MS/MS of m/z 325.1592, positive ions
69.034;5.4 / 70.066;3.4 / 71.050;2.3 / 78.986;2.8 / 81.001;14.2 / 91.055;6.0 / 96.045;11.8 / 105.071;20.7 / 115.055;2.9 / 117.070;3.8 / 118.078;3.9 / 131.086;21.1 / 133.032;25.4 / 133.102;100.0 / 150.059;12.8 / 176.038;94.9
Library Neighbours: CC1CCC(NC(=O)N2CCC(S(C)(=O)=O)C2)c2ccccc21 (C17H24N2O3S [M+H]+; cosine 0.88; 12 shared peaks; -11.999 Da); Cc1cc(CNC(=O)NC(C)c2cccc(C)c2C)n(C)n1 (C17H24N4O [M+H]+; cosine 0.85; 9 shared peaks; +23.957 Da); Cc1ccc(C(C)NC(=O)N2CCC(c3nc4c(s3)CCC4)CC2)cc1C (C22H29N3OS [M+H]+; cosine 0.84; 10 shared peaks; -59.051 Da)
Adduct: [M+H]+
Formula: C16H24N2O3S
Diagnostic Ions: 91.055 = benzyl/tropylium
Smiles: Cc1cccc(C)c1C(C)NC(=O)N1CCC(S(C)(=O)=O)C1
Instrument: Bruker timsTOF Pro 2
Collision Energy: 40 eV
Ccs: 174.4
